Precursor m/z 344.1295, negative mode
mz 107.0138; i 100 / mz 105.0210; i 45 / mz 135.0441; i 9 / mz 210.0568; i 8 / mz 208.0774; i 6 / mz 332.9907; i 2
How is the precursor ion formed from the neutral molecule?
[M-H]-
Neutral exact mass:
345.1365
Candidate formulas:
C22H19NO3 (+0.8 ppm), C16H24ClNO5 (+7.2 ppm), C19H23NO3S (-8.9 ppm); 65 CHNOPSFCl formulas within 10 ppm
Neutral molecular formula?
C22H19NO3
Putative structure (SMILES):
O=C(Nc1ccccc1Cc1ccccc1)c1ccc2c(c1)OCCO2
Instrument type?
Bruker timsTOF Pro 2
CE:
60 eV
CCS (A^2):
189.2
